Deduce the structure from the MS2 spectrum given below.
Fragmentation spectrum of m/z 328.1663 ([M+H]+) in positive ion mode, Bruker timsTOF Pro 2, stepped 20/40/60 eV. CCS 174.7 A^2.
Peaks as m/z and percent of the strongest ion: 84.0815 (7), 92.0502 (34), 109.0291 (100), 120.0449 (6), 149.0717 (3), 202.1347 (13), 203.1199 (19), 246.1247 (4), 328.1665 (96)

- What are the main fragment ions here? 203.1199 C12H15N2O+; 109.0291 C6H5O2+; 92.0502 C6H6N+
- Which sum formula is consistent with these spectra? C18H21N3O3
- Groups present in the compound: amide, pyridine, piperidine, furan
- Which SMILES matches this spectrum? Cc1cccc(C(=O)N2CCC(NC(=O)c3ccoc3C)CC2)n1
